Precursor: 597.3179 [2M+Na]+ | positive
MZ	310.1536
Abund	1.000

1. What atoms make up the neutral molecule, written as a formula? C16H21N3O2
2. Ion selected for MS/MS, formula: C32H42N6NaO4+
3. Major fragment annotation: 310.1536 C16H21N3NaO2+
4. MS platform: Bruker timsTOF Pro 2
5. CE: 40 eV
6. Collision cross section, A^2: 236.2
